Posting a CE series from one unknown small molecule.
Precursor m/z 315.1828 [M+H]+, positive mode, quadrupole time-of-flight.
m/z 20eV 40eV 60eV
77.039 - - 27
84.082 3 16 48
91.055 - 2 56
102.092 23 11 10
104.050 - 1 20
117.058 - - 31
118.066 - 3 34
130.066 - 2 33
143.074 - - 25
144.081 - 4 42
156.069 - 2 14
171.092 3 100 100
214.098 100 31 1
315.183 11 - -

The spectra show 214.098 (C12H12N3O+) as the strongest signal at low energy, with 171.092 (C11H11N2+) taking its place at high energy.
{"fragments": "214.098 C12H12N3O+, 171.092 C11H11N2+, 156.069 C10H8N2+, 102.092 C5H12NO+, 84.082 C5H10N+, 77.039 C6H5+", "formula": "C17H22N4O2", "smiles": "O=C(NCCc1ccn(-c2ccccc2)n1)N1CCCC(O)C1"}
